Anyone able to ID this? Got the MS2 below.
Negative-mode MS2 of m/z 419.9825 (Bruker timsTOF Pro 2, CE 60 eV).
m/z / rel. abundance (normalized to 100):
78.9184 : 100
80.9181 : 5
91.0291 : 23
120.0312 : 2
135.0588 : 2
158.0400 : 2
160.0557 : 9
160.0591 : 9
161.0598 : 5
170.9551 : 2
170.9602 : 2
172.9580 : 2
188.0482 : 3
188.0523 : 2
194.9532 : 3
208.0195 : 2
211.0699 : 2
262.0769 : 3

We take [M-H]-, so the intact neutral weighs 419.9825 + 1.0073 = 420.9898 Da.
The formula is C17H13BrFN3O2S (+0.4 ppm, RDBE 12).
Main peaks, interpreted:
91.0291 C5H3N2-, loss of C12H9BrFNO2S
78.9184 Br-, loss of C17H12FN3O2S; bromide
Which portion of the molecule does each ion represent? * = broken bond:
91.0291 *Nc1ccncc1*
Note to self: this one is Cc1sc(=O)n(CC(=O)Nc2ccncc2Br)c1-c1ccc(F)cc1, C17H13BrFN3O2S.
